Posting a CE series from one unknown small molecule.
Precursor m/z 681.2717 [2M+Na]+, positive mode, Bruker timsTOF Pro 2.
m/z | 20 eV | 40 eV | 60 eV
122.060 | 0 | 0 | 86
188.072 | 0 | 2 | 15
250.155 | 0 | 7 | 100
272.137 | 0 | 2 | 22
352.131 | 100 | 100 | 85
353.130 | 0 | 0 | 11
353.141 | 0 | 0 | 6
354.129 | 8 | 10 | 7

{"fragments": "272.137 C13H19N3NaO2+; 250.155 C13H20N3O2+; 188.072 C6H15NNaO2S+; 122.060 C7H8NO+", "formula": "C14H23N3O4S", "smiles": "CCN(C(=O)NCc1ccc(OC)nc1)C(C)CS(C)(=O)=O"}
